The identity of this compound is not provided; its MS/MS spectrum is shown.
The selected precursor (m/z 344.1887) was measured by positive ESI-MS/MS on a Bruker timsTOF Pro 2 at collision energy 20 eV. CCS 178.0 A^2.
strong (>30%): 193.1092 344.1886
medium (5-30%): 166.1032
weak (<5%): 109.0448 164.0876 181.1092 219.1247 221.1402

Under [M+H]+, neutral M equals 344.1887 - 1.0073 = 343.1814 Da.
Neutral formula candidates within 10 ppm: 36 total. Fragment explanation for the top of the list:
C15H23F2N5O2 -1.6 ppm, 100%
C18H22FN5O +1.7 ppm, 100%
C18H30FNS2 +3.1 ppm, 99%
C15H26FN5OS -8.1 ppm, 100%
Explained-intensity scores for C18H22FN5O and C15H23F2N5O2 are indistinguishable; the molecular formula is C18H22FN5O (+1.7 ppm, RDBE 10).
Product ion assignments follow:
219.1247 C11H15N4O+, loss of C7H8FN
193.1092 C9H13N4O+, loss of C9H10FN
166.1032 C10H13FN+, loss of C8H10N4O
Thus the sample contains 6-{4-[(2-fluorophenyl)methyl]-1,4-diazepan-1-yl}-N-methylpyridazine-3-carboxamide (C18H22FN5O), drawn as N1(Cc2ccccc2F)CCCN(c2ccc(C(=O)NC)nn2)CC1.
